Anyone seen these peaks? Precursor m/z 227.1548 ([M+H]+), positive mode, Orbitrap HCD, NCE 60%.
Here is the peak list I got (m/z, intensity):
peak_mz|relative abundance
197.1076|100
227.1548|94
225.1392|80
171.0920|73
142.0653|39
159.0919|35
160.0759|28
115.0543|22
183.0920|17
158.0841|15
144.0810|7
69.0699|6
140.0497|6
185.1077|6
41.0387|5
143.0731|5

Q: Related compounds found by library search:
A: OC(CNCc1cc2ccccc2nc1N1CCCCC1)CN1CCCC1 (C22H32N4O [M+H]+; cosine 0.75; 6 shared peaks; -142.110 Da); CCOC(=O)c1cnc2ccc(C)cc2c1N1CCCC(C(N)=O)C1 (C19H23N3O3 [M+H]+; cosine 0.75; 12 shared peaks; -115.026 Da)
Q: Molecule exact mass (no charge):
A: 226.1470
Q: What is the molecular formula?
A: C15H18N2
Q: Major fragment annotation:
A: 197.1076 C13H13N2+, 171.0920 C11H11N2+, 142.0653 C10H8N+
Q: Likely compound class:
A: Organoheterocyclic compounds > Quinolines and derivatives > Aminoquinolines and derivatives
Q: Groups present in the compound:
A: benzene ring; pyridine; piperidine
Q: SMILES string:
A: c1cccc2c(C)cc(N3CCCCC3)nc12
